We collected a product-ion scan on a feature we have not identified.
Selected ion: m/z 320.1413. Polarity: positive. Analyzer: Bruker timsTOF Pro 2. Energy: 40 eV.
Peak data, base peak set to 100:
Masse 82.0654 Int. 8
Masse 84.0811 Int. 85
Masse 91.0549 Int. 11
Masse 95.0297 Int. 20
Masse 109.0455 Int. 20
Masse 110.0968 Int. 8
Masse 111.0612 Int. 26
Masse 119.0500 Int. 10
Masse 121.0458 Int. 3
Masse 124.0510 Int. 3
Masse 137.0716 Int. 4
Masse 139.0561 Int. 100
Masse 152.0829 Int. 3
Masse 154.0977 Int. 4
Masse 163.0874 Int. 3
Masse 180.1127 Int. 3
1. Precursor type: [M+H]+
2. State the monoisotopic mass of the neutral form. 319.1332
3. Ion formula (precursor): C16H19FN3O3+
4. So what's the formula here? C16H18FN3O3
5. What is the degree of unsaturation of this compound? 9
6. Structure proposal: CC(Oc1cccc(F)c1)C(=O)N1CCCCC1c1ncon1
7. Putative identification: 2-(3-fluorophenoxy)-1-[2-(1,2,4-oxadiazol-3-yl)piperidin-1-yl]propan-1-one
